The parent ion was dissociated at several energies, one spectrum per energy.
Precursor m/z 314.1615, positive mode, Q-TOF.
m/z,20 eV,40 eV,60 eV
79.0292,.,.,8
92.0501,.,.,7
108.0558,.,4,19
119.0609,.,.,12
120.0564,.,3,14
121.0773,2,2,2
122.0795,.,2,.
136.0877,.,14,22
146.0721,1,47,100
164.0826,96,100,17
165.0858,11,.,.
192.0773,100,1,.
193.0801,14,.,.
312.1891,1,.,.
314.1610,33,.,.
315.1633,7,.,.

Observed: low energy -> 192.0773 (C9H10N3O2+) base peak; high energy -> 146.0721 (C8H8N3+) base peak.
adduct: [M+H]+
fragments: 192.0773 C9H10N3O2+; 164.0826 C8H10N3O+; 146.0721 C8H8N3+; 136.0877 C7H10N3+; 120.0564 C6H6N3+; 119.0609 C7H7N2+; 108.0558 C5H6N3+
formula: C16H19N5O2
smiles: Cc1ccnc(CNC(=O)C2CC(O)CN2c2ccncn2)c1
